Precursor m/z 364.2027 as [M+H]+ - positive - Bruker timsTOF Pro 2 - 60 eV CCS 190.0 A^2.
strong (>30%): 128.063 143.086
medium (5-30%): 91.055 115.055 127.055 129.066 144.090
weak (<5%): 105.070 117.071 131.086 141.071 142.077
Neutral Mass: 363.1947
Precursor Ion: C22H26N3O2+
Fragments: 143.086 C11H11+, 128.063 C10H8+, 127.055 C10H7+
Diagnostic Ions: 91.055 = benzyl/tropylium
Formula: C22H25N3O2
Rdbe: 12
Groups: amide; benzene ring
Smiles: c12ccccc1cnn(CC(C)NC(=O)c1ccccc1CC(C)C)c2=O
